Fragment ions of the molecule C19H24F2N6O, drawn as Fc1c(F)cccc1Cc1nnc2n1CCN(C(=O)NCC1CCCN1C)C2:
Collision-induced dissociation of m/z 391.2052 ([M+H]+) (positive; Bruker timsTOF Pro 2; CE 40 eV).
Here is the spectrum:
ProductMz | int | Annotation
70.0656 | 3 | C4H8N+
96.0813 | 4 | C6H10N+
98.0972 | 37 | C6H12N+
141.1034 | 100 | C7H13N2O+
208.0690 | 4 | C10H8F2N3+
251.1107 | 36 | C12H13F2N4+
277.0890 | 4 | C13H11F2N4O+
294.1154 | 3 | C16H13FN5+
391.2052 | 11 | C19H25F2N6O+
Ion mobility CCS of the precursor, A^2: 181.9
